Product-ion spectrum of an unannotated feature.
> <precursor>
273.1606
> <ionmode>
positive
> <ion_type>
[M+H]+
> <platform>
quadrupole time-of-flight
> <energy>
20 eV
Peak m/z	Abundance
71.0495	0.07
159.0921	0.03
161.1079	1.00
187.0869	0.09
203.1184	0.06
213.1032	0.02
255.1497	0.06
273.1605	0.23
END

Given [M+H]+, one obtains M = 273.1606 - 1.0073 = 272.1533 Da.
14 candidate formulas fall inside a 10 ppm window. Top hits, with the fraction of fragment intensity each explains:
C8H22ClFN6O +2.1 ppm, 12%
C7H22FN6O2P +2.7 ppm, 100%
C16H20N2O2 +3.1 ppm, 100%
C11H21ClN6 +6.3 ppm, 13%
C9H17FN8O +8.8 ppm, 96%
Candidate C16H20N2O2 preferred (+3.1 ppm, RDBE 8); candidates such as C7H22FN6O2P achieve the same coverage only with more heteroatom kinds.
Explaining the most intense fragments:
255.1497 C16H19N2O+, loss of water (H2O)
203.1184 C12H15N2O+, loss of C4H6O
187.0869 C11H11N2O+, loss of C5H10O
161.1079 C10H13N2+, loss of C6H8O2
159.0921 C10H11N2+, loss of C6H10O2
71.0495 C4H7O+, loss of C12H14N2O
Bond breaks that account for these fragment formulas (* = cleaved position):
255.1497 *CCCC(*)CC(=O)Nc1ccc2c(ccn2CC)c1
203.1184 *CC(=O)Nc1ccc2c(ccn2CC)c1
187.0869 *C(=O)Nc1ccc2c(ccn2CC)c1
161.1079 *Nc1ccc2c(ccn2CC)c1
It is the C16H20N2O2 compound drawn as CCn1ccc2cc(NC(=O)CC3CCCO3)ccc21.
